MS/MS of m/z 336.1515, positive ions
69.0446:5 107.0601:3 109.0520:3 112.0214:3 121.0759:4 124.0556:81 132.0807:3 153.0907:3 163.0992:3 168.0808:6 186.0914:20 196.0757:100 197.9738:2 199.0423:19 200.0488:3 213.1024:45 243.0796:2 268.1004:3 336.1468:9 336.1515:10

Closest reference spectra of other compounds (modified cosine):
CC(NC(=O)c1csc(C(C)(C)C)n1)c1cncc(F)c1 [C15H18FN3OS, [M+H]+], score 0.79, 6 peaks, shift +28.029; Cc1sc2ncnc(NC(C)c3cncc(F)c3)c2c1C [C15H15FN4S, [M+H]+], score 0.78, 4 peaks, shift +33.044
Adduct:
[M+H]+
Determine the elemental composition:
C20H18FN3O
Precursor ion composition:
C20H19FN3O+
Putative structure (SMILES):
Cc1cccc(-c2cncc(C(=O)NC(C)c3ncccc3F)c2)c1
Which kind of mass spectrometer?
Orbitrap ID-X
Which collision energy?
NCE 30%
